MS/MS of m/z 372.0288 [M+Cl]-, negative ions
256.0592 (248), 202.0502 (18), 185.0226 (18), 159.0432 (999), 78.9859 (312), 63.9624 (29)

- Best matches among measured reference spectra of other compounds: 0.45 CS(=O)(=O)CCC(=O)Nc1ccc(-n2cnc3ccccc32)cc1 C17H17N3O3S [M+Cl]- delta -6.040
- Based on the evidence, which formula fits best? C13H14F3NO4S
- Peak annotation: 256.0592 C12H9F3NO2-; 159.0432 C8H6F3-; 78.9859 CH3O2S-
- Any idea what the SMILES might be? O=C(Cc1ccc(C(F)(F)F)cc1)NC1CS(=O)(=O)CC1O
- Instrument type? Bruker timsTOF Pro 2
- Energy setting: 40 eV
- CCS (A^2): 255.7
